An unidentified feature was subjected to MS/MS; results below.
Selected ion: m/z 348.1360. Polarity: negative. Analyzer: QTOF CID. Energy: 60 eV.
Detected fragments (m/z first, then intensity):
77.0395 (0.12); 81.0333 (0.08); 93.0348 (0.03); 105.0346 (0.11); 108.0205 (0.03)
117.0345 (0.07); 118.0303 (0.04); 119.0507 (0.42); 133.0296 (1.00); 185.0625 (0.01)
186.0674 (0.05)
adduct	[M-H]-
formula	C20H19N3O3
name	N-{1-[(4-methoxyphenyl)methyl]-1H-pyrazol-5-yl}-2,3-dihydro-1-benzofuran-3-carboxamide
smiles	COc1ccc(Cn2nccc2NC(=O)C2COc3ccccc32)cc1
